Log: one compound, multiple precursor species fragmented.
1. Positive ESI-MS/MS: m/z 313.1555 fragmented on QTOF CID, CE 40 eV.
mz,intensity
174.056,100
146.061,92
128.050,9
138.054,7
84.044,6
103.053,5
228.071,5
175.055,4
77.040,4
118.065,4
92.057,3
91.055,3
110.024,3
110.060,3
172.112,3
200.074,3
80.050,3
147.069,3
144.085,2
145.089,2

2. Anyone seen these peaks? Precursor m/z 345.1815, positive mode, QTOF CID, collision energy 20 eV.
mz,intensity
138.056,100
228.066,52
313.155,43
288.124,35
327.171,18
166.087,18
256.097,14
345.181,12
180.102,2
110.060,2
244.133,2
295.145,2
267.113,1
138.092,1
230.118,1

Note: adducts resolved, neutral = 344.1744 from 313.1555 as [M+H-CH3OH]+, 344.1742 from 345.1815 as [M+H]+.
Formula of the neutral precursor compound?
C19H24N2O4
Assign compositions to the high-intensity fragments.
from the [M+H-CH3OH]+ precursor, 174.056 C10H8NO2+, 146.061 C9H8NO+, 138.054 C7H8NO2+, 128.050 C9H6N+, 84.044 C4H6NO+
Annotated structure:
COC(=O)c1cc(NC(=O)C2(C(=O)NC3CC3)CCC2)cc(C)c1C
